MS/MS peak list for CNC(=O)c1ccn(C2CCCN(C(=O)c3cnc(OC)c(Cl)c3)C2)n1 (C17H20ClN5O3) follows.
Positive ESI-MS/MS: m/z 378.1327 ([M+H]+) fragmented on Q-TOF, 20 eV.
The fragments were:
strong (>30%): 170.0010 253.0747 378.1334
medium (5-30%): 191.1300
weak (<5%): 84.0815 126.0668
